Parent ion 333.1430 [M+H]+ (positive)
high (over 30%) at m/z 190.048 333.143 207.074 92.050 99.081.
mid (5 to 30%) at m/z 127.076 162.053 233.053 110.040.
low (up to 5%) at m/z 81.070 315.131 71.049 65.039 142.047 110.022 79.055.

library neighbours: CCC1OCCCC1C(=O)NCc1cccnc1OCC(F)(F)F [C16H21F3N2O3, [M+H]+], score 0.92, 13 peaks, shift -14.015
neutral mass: 332.1348
candidate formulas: C15H19F3N2O3 (+2.8 ppm), C11H26Cl2N4O3 (-7.4 ppm), C23H21Cl (+7.7 ppm); 61 CHNOPSFCl formulas within 10 ppm
formula: C15H19F3N2O3
fragments: 207.074 C8H10F3N2O+, 190.048 C8H7F3NO+, 92.050 C6H6N+
groups: amide, pyridine, trifluoromethyl
smiles: CC1OCCCC1C(=O)NCc1cccnc1OCC(F)(F)F
instrument: Bruker timsTOF Pro 2
collision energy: 20/40/60 eV combined
ccs: 167.7
